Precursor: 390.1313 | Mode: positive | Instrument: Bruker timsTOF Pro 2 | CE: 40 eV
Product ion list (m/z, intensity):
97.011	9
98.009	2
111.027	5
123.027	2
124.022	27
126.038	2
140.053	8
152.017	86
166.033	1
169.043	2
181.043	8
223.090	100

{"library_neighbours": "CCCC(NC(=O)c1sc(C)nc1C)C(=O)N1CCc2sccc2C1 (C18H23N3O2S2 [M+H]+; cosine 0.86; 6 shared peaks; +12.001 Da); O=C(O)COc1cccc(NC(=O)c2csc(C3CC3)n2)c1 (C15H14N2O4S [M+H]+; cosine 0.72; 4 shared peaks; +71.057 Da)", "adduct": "[M+H]+", "candidate_formulas": "C19H23N3O2S2 (+2.2 ppm), C14H15F4N7O2 (+4.3 ppm), C14H23F3NO6P (+6.5 ppm), C14H27Cl2FN3O2P (+9.8 ppm); 124 CHNOPSFCl formulas within 10 ppm", "formula": "C19H23N3O2S2", "fragments": "223.090 C11H15N2OS+, 152.017 C7H6NOS+, 140.053 C7H10NS+, 124.022 C6H6NS+, 97.011 C5H5S+", "smiles": "s1ccc2c1CCN(C(=O)C(CCC)NC(=O)c1scnc1C1CC1)C2"}
